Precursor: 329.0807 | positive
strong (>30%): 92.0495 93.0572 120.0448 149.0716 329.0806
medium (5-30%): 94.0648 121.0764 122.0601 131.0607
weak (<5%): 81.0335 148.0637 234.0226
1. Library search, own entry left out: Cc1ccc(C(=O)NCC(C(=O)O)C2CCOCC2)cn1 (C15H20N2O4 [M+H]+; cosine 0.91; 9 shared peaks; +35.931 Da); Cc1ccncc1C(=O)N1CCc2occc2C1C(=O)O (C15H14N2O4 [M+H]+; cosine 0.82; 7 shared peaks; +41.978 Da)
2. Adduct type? [M+H]+
3. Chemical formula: C16H13ClN4O2
4. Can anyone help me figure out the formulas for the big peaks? 149.0716 C8H9N2O+; 121.0764 C7H9N2+; 120.0448 C7H6NO+; 93.0572 C6H7N+; 92.0495 C6H6N+
5. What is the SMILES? Cc1ccc(C(=O)NCc2nc(-c3cccc(Cl)c3)no2)cn1
6. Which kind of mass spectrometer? Bruker timsTOF Pro 2
7. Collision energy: stepped 20/40/60 eV
8. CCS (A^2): 185.9
